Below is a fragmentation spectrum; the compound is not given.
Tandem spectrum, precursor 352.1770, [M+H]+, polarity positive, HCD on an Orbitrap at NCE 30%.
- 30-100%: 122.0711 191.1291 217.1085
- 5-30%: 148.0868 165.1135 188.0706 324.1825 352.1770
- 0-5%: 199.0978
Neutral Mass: 351.1695
Precursor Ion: C19H22N5O2+
Fragments: 324.1825 C18H22N5O+; 217.1085 C11H13N4O+; 191.1291 C10H15N4+; 165.1135 C8H13N4+; 122.0711 C6H8N3+
Neutral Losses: CO (carbon monoxide) to 324.1825
Formula: C19H21N5O2
Groups: imide; tertiary amine; benzene ring; piperazine; pyrimidine
Smiles: Cc1cccc(N2C(=O)CC(N3CCN(c4ncccn4)CC3)C2=O)c1
